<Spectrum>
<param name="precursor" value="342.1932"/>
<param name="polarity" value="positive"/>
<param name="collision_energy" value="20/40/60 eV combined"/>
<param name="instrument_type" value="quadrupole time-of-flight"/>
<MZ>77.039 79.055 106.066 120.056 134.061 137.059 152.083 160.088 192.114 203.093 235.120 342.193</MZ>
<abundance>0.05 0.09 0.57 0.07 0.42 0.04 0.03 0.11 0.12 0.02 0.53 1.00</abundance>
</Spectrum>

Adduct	[M+H]+
Formula	C18H23N5O2
Smiles	COC1CC(CNC(=O)c2cccn2C2CC2)N(c2ccncn2)C1
Name	1-cyclopropyl-N-{[(2R,4R)-4-methoxy-1-(pyrimidin-4-yl)pyrrolidin-2-yl]methyl}-1H-pyrrole-2-carboxamide
